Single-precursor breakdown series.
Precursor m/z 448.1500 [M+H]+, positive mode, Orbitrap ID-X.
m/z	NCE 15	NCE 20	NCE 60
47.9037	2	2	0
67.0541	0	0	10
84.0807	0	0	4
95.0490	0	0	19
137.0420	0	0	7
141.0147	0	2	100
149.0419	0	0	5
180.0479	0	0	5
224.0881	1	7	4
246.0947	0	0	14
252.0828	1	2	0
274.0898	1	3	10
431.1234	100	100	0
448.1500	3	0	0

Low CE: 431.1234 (C22H21F2N2O3S+) most intense. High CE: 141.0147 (C7H3F2O+) most intense.
1. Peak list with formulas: 431.1234 C22H21F2N2O3S+; 274.0898 C15H16NO2S+; 246.0947 C14H16NOS+; 141.0147 C7H3F2O+; 95.0490 C6H7O+
2. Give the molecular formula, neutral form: C22H23F2N3O3S
3. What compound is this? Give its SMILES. NC(=O)c1c(NC(=O)C2CCCN(C(=O)c3cc(F)cc(F)c3)C2)sc2c1CCCC2
4. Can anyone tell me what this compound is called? N-(3-carbamoyl-4,5,6,7-tetrahydro-1-benzothiophen-2-yl)-1-(3,5-difluorobenzoyl)piperidine-3-carboxamide
